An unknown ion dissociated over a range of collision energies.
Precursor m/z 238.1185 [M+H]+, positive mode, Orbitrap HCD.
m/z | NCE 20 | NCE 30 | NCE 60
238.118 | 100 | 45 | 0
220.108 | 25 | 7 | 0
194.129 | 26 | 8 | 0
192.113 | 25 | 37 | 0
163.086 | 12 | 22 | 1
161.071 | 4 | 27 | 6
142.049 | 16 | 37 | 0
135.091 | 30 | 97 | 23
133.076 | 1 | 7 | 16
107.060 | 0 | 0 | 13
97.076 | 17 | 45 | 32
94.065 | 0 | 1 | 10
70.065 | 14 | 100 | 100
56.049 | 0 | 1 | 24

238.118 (C11H16N3O3+) dominates at low energy and 70.065 (C4H8N+) at high energy.
1. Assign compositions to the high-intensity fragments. 220.108 C11H14N3O2+; 194.129 C10H16N3O+; 192.113 C10H14N3O+; 163.086 C9H11N2O+; 161.071 C9H9N2O+; 142.049 C6H8NO3+; 135.091 C8H11N2+; 133.076 C8H9N2+
2. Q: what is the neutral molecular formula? C11H15N3O3
3. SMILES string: Cc1c(C2C(C(=O)O)CC(=O)N2C)cnn1C
